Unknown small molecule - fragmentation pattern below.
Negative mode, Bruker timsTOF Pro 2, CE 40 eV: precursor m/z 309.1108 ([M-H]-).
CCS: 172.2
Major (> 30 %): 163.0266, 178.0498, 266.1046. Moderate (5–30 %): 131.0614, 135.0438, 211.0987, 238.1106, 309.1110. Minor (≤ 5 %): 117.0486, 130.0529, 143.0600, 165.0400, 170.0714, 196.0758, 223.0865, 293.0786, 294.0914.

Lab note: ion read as [M-H]-, so M = 309.1108 + 1.0073 = 310.1181 Da.
My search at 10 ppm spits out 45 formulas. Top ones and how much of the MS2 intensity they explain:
C15H14N6O2 +0.8 ppm, 98%
C12H23FN2O2S2 -1.4 ppm, 87%
C15H22N2OS2 +2.3 ppm, 79%
C12H15FN6O3 -2.9 ppm, 97%
C12H20F2N2O3S +5.8 ppm, 79%
Top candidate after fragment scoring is C15H14N6O2 at +0.8 ppm with RDBE 12.
Main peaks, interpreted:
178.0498 C7H6N4O2-, loss of C8H7N2
163.0266 C6H3N4O2-, loss of C9H10N2
131.0614 C8H7N2-, loss of C7H6N4O2
Product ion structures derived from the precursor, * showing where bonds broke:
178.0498 *Cc1nc2c([nH]1)c(=O)[nH]c(=O)n2C
163.0266 *c1nc2c([nH]1)c(=O)[nH]c(=O)n2C
131.0614 *Cc1nc2ccccc2[nH]1
Confirmed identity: 8-[2-(1H-1,3-benzodiazol-2-yl)ethyl]-3-methyl-2,3,6,7-tetrahydro-1H-purine-2,6-dione, C15H14N6O2, Cn1c(=O)[nH]c(=O)c2[nH]c(CCc3nc4ccccc4[nH]3)nc21
